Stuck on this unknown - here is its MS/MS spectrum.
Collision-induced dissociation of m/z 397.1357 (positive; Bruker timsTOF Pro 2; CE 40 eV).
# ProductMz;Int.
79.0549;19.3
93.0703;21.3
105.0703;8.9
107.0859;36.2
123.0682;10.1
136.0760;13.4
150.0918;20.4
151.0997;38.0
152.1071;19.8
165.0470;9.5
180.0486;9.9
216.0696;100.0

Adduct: [M+H]+
Formula: C19H25ClN2O3S
Smiles: C1CCN(C(=O)NCC2(c3cccc(Cl)c3)CC2)CC12CCS(=O)(=O)C2
